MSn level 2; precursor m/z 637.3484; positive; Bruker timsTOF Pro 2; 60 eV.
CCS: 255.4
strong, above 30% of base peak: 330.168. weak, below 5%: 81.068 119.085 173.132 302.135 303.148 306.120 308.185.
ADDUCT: [2M+Na]+
FORMULA: C17H25NO4
GROUPS: amide, alcohol, furan
SMILES: Cc1ccc(C(=O)NC(C2CCOCC2)C2(CO)CCC2)o1
